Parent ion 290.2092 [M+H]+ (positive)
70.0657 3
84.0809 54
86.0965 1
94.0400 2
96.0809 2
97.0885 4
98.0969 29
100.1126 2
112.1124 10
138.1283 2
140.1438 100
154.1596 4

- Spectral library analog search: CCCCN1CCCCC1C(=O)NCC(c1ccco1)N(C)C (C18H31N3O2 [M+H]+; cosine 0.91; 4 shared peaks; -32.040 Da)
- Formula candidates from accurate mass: C16H26F3N (+0.7 ppm), C14H23N7 (+1.5 ppm), C13H27N3O4 (+6.1 ppm); 6 CHNOPSFCl formulas within 10 ppm
- Proposed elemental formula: C14H23N7
- Assigned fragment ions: 140.1438 C9H18N+, 98.0969 C6H12N+, 84.0809 C5H10N+
- Identify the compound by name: N-[(1-butylpiperidin-2-yl)methyl]-[1,2,3,4]tetrazolo[1,5-b]pyridazin-6-amine
- Output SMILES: CCCCN1CCCCC1CNc1ccc2nnnn2n1
- MS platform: Bruker timsTOF Pro 2
- Collision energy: 40 eV
- CCS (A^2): 166.8
